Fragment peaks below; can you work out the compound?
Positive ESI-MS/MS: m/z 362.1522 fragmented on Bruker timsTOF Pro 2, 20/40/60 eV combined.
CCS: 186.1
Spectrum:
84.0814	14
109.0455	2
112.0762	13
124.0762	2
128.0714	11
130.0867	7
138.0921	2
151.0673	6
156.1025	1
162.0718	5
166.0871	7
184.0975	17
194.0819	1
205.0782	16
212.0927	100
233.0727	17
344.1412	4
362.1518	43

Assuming [M+H]+, subtracting the adduct gives 362.1522 - 1.0073 = 361.1449 Da for the neutral.
10 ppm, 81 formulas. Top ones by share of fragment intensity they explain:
C12H24N7O2PS -0.2 ppm, 99%
C11H20FN9O2S +1.3 ppm, 100%
C19H24NO4P +1.7 ppm, 97%
C18H20FN3O4 +3.2 ppm, 100%
Result: C18H20FN3O4 (+3.2 ppm, RDBE 10). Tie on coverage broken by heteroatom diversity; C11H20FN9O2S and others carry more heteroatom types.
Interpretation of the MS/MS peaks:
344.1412 C18H19FN3O3+, loss of water (H2O)
233.0727 C12H10FN2O2+, loss of C6H11NO2
205.0782 C11H10FN2O+, loss of C7H11NO3
151.0673 C8H8FN2+, loss of C10H13NO4
130.0867 C6H12NO2+, loss of C12H9FN2O2
128.0714 C6H10NO2+, loss of C12H11FN2O2
112.0762 C6H10NO+, loss of C12H11FN2O3
84.0814 C5H10N+, loss of C13H11FN2O4; tetrahydropyridinium (piperidine type)
Substructure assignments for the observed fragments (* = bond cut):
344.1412 *C(=O)C1CCCN(C(=O)CCc2nc(-c3ccc(C)c(F)c3)no2)C1
233.0727 *C(=O)CCc1nc(-c2ccc(C)c(F)c2)no1
205.0782 *CCc1nc(-c2ccc(C)c(F)c2)no1
130.0867 *N1CCCC(C(=O)O)C1
The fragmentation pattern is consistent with Cc1ccc(-c2noc(CCC(=O)N3CCCC(C(=O)O)C3)n2)cc1F, formula C18H20FN3O4.
